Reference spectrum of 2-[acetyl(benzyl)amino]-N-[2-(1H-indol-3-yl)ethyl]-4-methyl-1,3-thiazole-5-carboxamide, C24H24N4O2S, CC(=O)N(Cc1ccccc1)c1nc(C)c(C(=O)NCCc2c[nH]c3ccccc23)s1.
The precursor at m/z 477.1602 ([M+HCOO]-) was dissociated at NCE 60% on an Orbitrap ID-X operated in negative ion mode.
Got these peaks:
- tall (over 30%): 41.998, 70.995, 112.009, 169.030
- medium (5 to 30%): 44.998, 159.091, 203.063, 298.087
